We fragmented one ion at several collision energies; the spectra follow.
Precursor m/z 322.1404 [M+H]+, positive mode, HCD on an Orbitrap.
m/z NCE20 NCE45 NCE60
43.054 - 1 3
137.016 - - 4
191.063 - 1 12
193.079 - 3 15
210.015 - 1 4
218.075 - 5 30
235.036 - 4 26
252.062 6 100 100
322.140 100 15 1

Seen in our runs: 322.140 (C16H24N3S2+) tops the low-energy scan, 252.062 (C11H14N3S2+) tops the high-energy scan.
Which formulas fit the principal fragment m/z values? 252.062 C11H14N3S2+, 235.036 C11H11N2S2+, 218.075 C11H12N3S+. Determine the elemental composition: C16H23N3S2. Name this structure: 2-(isopentylsulfanyl)-7-methyl-5,6,7,8-tetrahydro[1]benzothieno[2,3-d]pyrimidin-4-ylamine. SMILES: CC(C)CCSc1nc(N)c2c3c(sc2n1)CC(C)CC3.
